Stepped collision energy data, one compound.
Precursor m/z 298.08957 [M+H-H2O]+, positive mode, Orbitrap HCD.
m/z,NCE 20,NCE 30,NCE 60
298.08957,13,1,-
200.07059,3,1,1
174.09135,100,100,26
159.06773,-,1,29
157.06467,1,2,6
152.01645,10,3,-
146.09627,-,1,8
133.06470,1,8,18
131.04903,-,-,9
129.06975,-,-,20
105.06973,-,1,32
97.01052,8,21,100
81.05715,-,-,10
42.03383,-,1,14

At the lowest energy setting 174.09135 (C11H12NO+) is the base peak; at the highest, 97.01052 (C5H5S+) is.
Fragments	174.09135 C11H12NO+, 159.06773 C10H9NO+, 133.06470 C9H9O+, 129.06975 C10H9+, 105.06973 C8H9+, 97.01052 C5H5S+, 42.03383 C2H4N+
Formula	C17H17NO3S
Smiles	CC(O)(CNC(=O)Cc1ccsc1)c1cc2ccccc2o1
